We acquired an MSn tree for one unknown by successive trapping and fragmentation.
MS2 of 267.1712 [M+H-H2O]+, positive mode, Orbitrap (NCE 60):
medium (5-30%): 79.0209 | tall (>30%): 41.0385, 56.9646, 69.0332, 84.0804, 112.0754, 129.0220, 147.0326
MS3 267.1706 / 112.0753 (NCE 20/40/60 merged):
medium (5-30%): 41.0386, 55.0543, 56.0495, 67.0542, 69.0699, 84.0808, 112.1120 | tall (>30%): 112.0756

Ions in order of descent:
C14H23N2O3+, minus C8H13NO2 gives C6H10NO+
Formula	C14H24N2O4
Smiles	OCC(C)(O)CNC(=O)C1CCCN(C(=O)C2CC2)C1
